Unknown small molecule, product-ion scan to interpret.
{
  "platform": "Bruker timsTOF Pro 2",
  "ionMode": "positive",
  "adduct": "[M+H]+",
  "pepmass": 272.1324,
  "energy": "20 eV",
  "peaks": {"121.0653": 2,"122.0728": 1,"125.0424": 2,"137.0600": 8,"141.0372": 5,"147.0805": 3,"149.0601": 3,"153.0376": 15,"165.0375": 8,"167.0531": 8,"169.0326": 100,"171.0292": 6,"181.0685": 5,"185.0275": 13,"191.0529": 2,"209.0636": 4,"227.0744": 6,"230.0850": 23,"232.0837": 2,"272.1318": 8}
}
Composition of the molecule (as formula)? C13H21NO3S
Structure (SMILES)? O=S(=O)(c1cc(C)c(C)cc1OCCC)N(C)C
